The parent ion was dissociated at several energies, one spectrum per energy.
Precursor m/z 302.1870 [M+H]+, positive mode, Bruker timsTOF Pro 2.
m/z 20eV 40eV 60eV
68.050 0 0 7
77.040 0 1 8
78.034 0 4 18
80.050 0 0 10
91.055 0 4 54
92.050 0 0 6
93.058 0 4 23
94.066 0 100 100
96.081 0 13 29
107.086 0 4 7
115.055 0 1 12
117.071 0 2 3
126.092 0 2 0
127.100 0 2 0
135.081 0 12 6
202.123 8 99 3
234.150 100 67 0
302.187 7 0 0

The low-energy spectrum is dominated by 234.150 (C14H20NO2+), the high-energy spectrum by 94.066 (C6H8N+).
{"fragments": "234.150 C14H20NO2+; 202.123 C13H16NO+; 135.081 C9H11O+; 115.055 C9H7+; 96.081 C6H10N+; 94.066 C6H8N+; 93.058 C6H7N+; 91.055 C7H7+", "formula": "C17H23N3O2", "smiles": "n1cc[nH]c1C1CC(OC)CN1CCOc1cccc(C)c1", "name": "2-[(2S,4R)-4-methoxy-1-[2-(3-methylphenoxy)ethyl]pyrrolidin-2-yl]-1H-imidazole"}
